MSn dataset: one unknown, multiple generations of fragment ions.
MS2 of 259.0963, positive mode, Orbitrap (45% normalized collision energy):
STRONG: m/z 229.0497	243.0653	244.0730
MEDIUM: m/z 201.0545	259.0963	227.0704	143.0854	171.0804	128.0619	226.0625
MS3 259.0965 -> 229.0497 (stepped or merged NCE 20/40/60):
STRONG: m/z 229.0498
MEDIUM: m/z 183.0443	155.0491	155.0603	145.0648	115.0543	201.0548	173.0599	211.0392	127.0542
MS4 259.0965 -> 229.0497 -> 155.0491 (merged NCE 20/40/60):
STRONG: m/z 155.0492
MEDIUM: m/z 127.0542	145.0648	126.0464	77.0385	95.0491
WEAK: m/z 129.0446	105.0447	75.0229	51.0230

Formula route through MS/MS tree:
C15H15O4+ -(C2H6)-> C13H9O4+ -(C2H2O3)-> C11H7O+
- What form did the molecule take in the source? [M+H]+
- What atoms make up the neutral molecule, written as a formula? C15H14O4
- What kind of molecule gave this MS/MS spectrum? Pyranocoumarins
- Structure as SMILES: COc1c2c(cc3ccc(=O)oc13)C=CC(C)(C)O2
- Common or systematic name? Luvangetin
